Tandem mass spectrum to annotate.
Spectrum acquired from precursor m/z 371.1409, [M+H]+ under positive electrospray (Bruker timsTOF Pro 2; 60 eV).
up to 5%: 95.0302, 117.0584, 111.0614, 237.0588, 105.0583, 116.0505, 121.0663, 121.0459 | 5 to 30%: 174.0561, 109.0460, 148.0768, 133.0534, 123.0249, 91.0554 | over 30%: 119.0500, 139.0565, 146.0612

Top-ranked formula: C20H19FN2O4
Which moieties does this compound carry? ester; amide; methoxy; benzene ring; indole; aryl fluoride
Deduced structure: COC(=O)CC(NC(=O)c1cc2ccc(OC)cc2[nH]1)c1ccc(F)cc1
